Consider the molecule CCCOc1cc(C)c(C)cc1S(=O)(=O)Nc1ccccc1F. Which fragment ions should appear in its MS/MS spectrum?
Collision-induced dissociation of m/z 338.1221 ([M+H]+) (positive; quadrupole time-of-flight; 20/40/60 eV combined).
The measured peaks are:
(90.034,0.20) = C6H4N+
(91.054,0.16) = C7H7+
(107.050,0.30)
(110.040,0.50) = C6H5FN+
(122.073,0.41) = C8H10O+
(126.036,0.14)
(137.060,0.24)
(141.037,0.18) = C7H9OS+
(164.120,0.22)
(169.033,1.00)
(174.003,0.21) = C6H5FNO2S+
(185.027,0.17) = C8H9O3S+
